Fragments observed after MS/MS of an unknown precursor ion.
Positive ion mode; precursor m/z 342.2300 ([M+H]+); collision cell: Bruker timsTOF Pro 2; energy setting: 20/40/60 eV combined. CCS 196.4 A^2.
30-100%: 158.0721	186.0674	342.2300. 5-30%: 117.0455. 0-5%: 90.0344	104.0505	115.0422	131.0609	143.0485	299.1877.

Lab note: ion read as [M+H]+, so M = 342.2300 - 1.0073 = 341.2227 Da.
Candidates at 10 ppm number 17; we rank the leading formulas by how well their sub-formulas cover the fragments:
C19H27N5O +3.4 ppm, 100%
C11H29ClFN9 +2.6 ppm, 63%
C16H28FN5O2 +0.1 ppm, 6%
Assigned: C19H27N5O; ppm error +3.4; rings + double bonds 9.
Fragment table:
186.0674 C10H8N3O+, loss of C9H20N2
158.0721 C9H8N3+, loss of C10H20N2O
90.0344 C6H4N+, loss of C13H24N4O
Verdict: CC(C)CCN1CCN(C(=O)c2ccc(-c3ncn(C)n3)cc2)CC1 (formula C19H27N5O).
